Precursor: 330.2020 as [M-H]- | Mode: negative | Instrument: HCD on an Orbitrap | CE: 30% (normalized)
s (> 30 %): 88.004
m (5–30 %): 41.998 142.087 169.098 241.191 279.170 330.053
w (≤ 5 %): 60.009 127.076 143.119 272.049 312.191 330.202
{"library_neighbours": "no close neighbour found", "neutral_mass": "331.2107", "candidate_formulas": "C19H29N3S (+3.2 ppm), C15H29N3O5 (-4.4 ppm), C11H25F4N7 (-4.5 ppm); 10 CHNOPSFCl formulas within 5 ppm", "formula": "C15H29N3O5", "fragments": "279.170 C15H23N2O3-; 169.098 C8H13N2O2-; 142.087 C7H12NO2-; 88.004 C2H2NO3-; 41.998 CNO-", "rdbe": "3", "class": "Organic oxygen compounds > Organooxygen compounds > Alcohols and polyols", "groups": "amide; alcohol", "smiles": "CNC(=O)C(NC(=O)C(CC(C)C)C(O)C(=O)NO)C(C)(C)C", "name": "Marimastat"}
